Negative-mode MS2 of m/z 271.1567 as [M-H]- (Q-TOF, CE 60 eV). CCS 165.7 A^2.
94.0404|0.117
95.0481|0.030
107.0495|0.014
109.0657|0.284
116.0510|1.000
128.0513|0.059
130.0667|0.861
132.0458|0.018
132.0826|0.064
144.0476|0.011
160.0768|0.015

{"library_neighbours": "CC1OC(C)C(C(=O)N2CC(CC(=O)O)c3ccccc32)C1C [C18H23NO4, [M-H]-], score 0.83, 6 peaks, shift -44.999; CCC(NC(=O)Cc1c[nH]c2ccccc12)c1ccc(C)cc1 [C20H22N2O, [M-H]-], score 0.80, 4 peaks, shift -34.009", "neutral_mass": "272.1637", "candidate_formulas": "C7H22ClFN8 (-0.1 ppm), C15H20N4O (+1.0 ppm), C12H21FN4O2 (-3.2 ppm), C10H20F4N4 (+5.8 ppm); 10 CHNOPSFCl formulas within 10 ppm", "formula": "C15H20N4O", "smiles": "N1(Cc2n[nH]c(CC)n2)CC(CO)Cc2ccccc21", "name": "{1-[(5-ethyl-1H-1,2,4-triazol-3-yl)methyl]-1,2,3,4-tetrahydroquinolin-3-yl}methanol"}
